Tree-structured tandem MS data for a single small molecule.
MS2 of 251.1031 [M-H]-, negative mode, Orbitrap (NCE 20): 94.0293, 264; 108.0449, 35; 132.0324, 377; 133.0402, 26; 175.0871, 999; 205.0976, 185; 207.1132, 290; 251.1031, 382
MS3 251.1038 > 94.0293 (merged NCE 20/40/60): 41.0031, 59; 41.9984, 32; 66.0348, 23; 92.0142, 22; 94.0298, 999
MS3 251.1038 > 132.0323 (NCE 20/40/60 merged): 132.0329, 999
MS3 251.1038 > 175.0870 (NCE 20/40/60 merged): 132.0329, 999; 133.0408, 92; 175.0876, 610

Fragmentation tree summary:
C12H15N2O4- -(C7H11NO3)-> C5H4NO-
C12H15N2O4- -(C5H11O3)-> C7H4N2O-
C12H15N2O4- -(C2H4O3)-> C10H11N2O-
Chemical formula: C12H16N2O4. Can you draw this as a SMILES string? c1ccc(C(=O)N(CCC)CC(=O)O)c(OC)n1.
